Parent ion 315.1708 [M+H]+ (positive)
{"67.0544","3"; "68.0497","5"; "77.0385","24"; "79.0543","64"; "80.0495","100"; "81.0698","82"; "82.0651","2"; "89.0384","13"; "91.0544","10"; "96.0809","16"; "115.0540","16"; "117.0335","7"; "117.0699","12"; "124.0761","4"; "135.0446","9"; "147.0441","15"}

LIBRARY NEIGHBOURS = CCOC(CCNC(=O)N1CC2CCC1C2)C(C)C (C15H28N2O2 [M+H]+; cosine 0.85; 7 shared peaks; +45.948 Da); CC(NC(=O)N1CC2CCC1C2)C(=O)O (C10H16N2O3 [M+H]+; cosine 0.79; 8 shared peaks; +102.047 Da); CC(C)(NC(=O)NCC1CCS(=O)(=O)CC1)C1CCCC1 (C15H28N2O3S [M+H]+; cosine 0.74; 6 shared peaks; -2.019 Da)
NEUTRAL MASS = 314.1630
FORMULA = C18H22N2O3
PRECURSOR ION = C18H23N2O3+
FRAGMENTS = 147.0441 C9H7O2+, 115.0540 C9H7+, 96.0809 C6H10N+, 89.0384 C7H5+, 81.0698 C6H9+, 80.0495 C5H6N+, 79.0543 C6H7+, 77.0385 C6H5+
SMILES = O=C(NCC1(c2ccc3c(c2)OCO3)CC1)N1CC2CCC1C2
INSTRUMENT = Bruker timsTOF Pro 2
COLLISION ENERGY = 60 eV
CCS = 172.8
